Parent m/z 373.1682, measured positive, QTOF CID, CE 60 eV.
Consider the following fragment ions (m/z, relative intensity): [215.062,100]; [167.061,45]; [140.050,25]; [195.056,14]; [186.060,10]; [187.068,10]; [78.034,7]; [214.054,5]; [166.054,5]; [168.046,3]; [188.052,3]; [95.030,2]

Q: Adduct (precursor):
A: [M+H]+
Q: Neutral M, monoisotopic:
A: 372.1598
Q: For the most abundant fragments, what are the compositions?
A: 215.062 C12H8FN2O+; 214.054 C12H7FN2O+; 187.068 C11H8FN2+; 186.060 C11H7FN2+; 78.034 C5H4N+
Q: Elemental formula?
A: C19H21FN4O3
Q: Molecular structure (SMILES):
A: CC(=O)NCC1CN(C(=O)c2cccnc2Nc2ccccc2F)CCO1
